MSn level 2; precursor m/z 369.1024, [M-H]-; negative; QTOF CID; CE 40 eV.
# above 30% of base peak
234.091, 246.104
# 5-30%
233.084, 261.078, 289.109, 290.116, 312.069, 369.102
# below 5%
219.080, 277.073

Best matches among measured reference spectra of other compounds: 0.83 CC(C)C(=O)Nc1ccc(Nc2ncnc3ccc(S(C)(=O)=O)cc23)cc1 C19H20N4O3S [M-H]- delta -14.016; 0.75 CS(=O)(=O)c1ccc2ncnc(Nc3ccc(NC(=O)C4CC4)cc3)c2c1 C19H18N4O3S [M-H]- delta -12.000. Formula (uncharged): C18H18N4O3S. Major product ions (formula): 290.116 C17H14N4O-; 289.109 C17H13N4O-; 261.078 C15H9N4O-; 233.084 C14H9N4-. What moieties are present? amide, sulfone, aniline nitrogen, benzene ring, pyrimidine. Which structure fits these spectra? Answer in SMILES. CCC(=O)Nc1ccc(Nc2ncnc3ccc(S(C)(=O)=O)cc23)cc1.
